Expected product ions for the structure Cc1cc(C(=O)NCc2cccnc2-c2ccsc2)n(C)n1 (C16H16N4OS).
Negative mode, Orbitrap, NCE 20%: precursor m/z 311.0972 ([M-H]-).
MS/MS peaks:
strong (>30%): 215.0273 [C11H7N2OS-] 311.0959 [C16H15N4OS-]
medium (5-30%): 41.9980 [CNO-] 95.0607 [C5H7N2-] 138.0664 [C6H8N3O-] 187.0326 [C10H7N2S-]
